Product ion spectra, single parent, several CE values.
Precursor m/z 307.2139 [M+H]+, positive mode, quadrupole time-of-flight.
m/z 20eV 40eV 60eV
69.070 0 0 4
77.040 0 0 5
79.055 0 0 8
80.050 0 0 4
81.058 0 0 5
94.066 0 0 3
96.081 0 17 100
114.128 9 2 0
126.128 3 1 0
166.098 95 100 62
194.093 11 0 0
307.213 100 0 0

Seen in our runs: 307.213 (C16H27N4O2+) tops the low-energy scan, 96.081 (C6H10N+) tops the high-energy scan.
Fragmentation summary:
194.093 C9H12N3O2+; 166.098 C8H12N3O+; 96.081 C6H10N+
Suggest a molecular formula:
C16H26N4O2
SMILES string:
CC(C)CN(C(=O)Cn1nc2n(c1=O)CCCCC2)C1CC1
Name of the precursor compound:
N-cyclopropyl-N-(2-methylpropyl)-2-{3-oxo-2H,3H,5H,6H,7H,8H,9H-[1,2,4]triazolo[4,3-a]azepin-2-yl}acetamide
